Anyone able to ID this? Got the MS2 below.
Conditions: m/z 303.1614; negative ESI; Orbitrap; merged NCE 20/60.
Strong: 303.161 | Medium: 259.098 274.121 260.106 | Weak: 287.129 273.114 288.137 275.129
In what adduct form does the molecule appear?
[M-H]-
What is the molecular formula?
C19H20N4
Anyone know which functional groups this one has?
benzene ring, imidazole
2D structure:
CCCc1nc2c(C)cc(-c3nc4ccccc4n3C)cc2[nH]1
